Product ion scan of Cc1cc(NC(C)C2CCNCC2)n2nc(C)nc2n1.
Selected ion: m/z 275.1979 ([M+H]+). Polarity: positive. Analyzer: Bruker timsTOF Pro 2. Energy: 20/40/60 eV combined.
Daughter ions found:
[
mz[164.094] = 100
mz[275.198] = 98
mz[112.113] = 40
mz[123.068] = 19
mz[108.056] = 4
mz[82.041] = 3
]
